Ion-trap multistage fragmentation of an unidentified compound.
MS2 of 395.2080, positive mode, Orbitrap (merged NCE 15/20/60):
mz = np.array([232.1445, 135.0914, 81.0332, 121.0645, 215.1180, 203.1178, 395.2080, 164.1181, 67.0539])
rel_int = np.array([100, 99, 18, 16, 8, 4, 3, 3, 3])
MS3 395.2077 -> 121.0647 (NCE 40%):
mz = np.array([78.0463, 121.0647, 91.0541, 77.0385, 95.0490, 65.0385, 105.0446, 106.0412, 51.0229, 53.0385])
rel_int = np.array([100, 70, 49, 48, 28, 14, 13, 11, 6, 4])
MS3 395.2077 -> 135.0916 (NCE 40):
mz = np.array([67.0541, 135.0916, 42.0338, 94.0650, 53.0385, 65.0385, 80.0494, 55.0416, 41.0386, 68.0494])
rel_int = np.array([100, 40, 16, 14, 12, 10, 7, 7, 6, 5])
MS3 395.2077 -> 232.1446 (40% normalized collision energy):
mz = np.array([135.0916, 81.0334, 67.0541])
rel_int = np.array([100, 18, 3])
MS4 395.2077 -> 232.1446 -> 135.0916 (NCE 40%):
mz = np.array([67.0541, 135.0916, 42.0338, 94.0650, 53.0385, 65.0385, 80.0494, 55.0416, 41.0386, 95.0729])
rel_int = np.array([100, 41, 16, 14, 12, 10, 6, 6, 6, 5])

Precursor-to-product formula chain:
C22H27N4O3+ -(C14H18N4O2)-> C8H9O+
C22H27N4O3+ -(C14H16N2O3)-> C8H11N2+
C22H27N4O3+ -(C9H9NO2)-> C13H18N3O+ -(C5H7NO)-> C8H11N2+
Question: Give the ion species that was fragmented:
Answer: [M+H]+
Question: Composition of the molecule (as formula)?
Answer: C22H26N4O3
Question: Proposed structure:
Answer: COc1ccc(CNC(=O)N(Cc2ccco2)Cc2nn(C)c3c2CCC3)cc1
